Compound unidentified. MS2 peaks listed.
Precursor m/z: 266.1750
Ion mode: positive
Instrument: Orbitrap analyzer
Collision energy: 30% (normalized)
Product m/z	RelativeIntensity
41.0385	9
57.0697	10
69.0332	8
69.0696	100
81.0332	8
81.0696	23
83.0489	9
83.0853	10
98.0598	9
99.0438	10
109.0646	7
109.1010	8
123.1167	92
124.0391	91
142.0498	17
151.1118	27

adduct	[M+H]+
formula	C15H23NO3
smiles	O=C(O)C1CC(NC(=O)C2C(C=C(C)C)C2(C)C)C1
